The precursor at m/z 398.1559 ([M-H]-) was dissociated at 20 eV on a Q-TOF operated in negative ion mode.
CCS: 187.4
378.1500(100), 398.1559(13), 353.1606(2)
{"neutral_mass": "399.1628", "formula": "C18H26FN3O4S", "fragments": "378.1500 C18H24N3O4S-", "rdbe": "7", "smiles": "CC(=O)Nc1cc(S(=O)(=O)N2CCCCC2C2CC(N)CCO2)ccc1F"}
